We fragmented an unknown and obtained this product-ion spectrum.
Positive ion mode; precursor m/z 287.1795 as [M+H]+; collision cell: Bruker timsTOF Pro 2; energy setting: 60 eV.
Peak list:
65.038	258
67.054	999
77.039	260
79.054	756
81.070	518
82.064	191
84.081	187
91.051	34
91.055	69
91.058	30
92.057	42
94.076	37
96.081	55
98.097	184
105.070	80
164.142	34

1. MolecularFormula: C14H26N2O2S
2. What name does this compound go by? N-methyl-1-({spiro[3.3]heptan-2-yl}methyl)piperidine-4-sulfonamide
3. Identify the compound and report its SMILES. CNS(=O)(=O)C1CCN(CC2CC3(CCC3)C2)CC1
